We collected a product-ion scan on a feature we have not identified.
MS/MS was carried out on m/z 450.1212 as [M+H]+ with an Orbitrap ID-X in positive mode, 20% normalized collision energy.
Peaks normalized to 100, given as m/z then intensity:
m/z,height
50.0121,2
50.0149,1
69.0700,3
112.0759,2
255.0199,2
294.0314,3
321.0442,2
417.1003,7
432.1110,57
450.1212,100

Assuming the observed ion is [M+H]+, M is 450.1212 - 1.0073 = 449.1139 Da.
Mass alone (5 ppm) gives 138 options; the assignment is C19H21Cl2N7O2, error +1.2 ppm, RDBE 12.
Fragment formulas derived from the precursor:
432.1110 C19H20Cl2N7O+, loss of water (H2O)
417.1003 C19H19Cl2N6O+, loss of H3NO
Likely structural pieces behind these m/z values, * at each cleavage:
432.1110 *NC(=O)CCCCCn1cc(Nc2ncc(Cl)c(Nc3ccc(Cl)cc3)n2)cn1
417.1003 *C(=O)CCCCCn1cc(Nc2ncc(Cl)c(Nc3ccc(Cl)cc3)n2)cn1
Here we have JAK/HDAC-IN-1, C19H21Cl2N7O2, whose SMILES is O=C(CCCCCn1cc(Nc2ncc(Cl)c(Nc3ccc(Cl)cc3)n2)cn1)NO.
Exact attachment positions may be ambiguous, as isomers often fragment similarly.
